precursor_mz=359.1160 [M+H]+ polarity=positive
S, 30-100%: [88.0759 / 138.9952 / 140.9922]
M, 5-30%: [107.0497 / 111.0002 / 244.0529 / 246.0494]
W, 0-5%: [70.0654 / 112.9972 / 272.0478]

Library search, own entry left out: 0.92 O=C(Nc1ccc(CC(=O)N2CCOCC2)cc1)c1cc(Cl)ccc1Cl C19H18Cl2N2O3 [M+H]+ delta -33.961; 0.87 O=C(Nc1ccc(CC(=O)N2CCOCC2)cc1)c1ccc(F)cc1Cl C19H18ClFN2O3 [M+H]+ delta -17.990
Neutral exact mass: 358.1084
Q: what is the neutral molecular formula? C19H19ClN2O3
Determine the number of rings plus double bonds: 11
Structure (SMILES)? O=C(Nc1ccc(CC(=O)N2CCOCC2)cc1)c1cccc(Cl)c1
MS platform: Bruker timsTOF Pro 2
Energy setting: 40 eV
Collision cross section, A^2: 196.5
